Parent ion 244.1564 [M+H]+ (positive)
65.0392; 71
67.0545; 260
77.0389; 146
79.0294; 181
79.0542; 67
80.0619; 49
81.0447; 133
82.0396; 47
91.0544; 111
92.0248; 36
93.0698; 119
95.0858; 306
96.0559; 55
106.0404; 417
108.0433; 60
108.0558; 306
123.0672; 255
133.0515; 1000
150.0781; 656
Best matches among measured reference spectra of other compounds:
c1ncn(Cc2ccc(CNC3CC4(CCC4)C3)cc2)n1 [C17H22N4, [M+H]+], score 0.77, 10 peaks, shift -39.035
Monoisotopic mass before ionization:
243.1484
Formula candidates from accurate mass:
C13H17N5 (+3.0 ppm), C12H22ClN3 (-4.5 ppm), C7H19F2N5O2 (-6.4 ppm); 5 CHNOPSFCl formulas within 10 ppm
Chemical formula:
C13H17N5
Sum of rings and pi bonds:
8
Candidate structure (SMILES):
Cn1cnc2c(NC3CC4CCC3C4)ncnc21
Instrument:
Bruker timsTOF Pro 2
Energy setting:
60 eV
CCS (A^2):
156.4
